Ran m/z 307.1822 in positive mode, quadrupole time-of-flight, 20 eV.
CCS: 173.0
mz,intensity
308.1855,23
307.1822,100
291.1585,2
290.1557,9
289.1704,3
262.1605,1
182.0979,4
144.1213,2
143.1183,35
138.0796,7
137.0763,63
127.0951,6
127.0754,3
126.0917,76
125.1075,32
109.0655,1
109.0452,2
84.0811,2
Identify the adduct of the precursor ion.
[M+H]+
Key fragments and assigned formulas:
290.1557 C17H21FNO2+; 289.1704 C17H22FN2O+; 182.0979 C10H13FNO+; 143.1183 C7H15N2O+; 137.0763 C9H10F+; 126.0917 C7H12NO+; 125.1075 C7H13N2+
Which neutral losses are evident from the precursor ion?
H3N (ammonia) to 290.1557; H2O (water) to 289.1704
Indicative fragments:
109.0452 = fluorobenzyl; 84.0811 = tetrahydropyridinium (piperidine type)
Candidate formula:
C17H23FN2O2
Identify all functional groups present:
amide; lactam; benzene ring; aryl fluoride
Structure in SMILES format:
CC(C)(C(=O)NC1CCC(=O)NC1(C)C)c1cccc(F)c1
Any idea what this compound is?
N-(2,2-dimethyl-6-oxopiperidin-3-yl)-2-(3-fluorophenyl)-2-methylpropanamide
